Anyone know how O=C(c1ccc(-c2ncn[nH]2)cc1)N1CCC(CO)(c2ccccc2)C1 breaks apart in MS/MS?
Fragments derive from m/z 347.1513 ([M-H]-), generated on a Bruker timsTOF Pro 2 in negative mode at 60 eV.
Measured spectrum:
115.0309:5 143.0494:100[C10H7O-] 169.0512:5[C9H5N4-] 171.0445:2[C11H7O2-] 199.0635:29[C10H7N4O-] 315.1260:20[C19H15N4O-]
